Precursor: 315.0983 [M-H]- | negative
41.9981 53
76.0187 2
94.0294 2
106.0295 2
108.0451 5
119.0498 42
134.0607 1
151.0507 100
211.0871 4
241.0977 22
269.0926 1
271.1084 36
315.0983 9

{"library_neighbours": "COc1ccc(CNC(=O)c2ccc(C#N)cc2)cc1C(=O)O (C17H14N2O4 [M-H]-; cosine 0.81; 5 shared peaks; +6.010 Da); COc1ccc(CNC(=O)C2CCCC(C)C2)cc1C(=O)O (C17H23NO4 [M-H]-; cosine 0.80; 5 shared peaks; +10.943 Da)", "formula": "C16H16N2O5", "fragments": "271.1084 C15H15N2O3-, 241.0977 C14H13N2O2-, 151.0507 C7H7N2O2-, 119.0498 C8H7O-, 41.9981 CNO-", "diagnostic_ions": "41.9981 = cyanate", "smiles": "COc1ccc(C(=O)NCc2ccc(OC)c(C(=O)O)c2)cn1", "instrument": "Orbitrap ID-X", "collision_energy": "merged NCE 15/20/60"}
